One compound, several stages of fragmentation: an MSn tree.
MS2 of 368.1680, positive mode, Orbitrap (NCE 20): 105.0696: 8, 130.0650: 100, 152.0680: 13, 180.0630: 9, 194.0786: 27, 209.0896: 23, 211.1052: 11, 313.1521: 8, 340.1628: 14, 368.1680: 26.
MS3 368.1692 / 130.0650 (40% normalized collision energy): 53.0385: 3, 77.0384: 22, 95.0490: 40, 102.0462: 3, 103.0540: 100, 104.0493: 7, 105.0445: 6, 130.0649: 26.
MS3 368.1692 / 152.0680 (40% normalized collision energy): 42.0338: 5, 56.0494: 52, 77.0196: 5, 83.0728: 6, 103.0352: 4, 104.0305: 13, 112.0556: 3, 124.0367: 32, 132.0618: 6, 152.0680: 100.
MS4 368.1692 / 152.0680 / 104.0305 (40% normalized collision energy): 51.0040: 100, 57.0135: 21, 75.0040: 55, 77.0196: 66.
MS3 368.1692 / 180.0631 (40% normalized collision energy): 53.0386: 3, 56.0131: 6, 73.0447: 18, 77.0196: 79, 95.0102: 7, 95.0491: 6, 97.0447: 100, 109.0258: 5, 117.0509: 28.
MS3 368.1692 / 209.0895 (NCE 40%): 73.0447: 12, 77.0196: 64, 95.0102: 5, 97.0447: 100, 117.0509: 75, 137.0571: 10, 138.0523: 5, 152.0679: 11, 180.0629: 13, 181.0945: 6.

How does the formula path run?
C17H21F3N5O+, minus C11H12N4O gives C6H9F3N+, minus C2H5F gives C4H4F2N+
C17H21F3N5O+, minus C10H12N4 gives C7H9F3NO+
Adduct:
[M+H]+
Identify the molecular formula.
C17H20F3N5O
Suggested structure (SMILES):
Cc1ccc(Cc2nnn(CC(=O)N3CCCC(C(F)(F)F)C3)n2)cc1
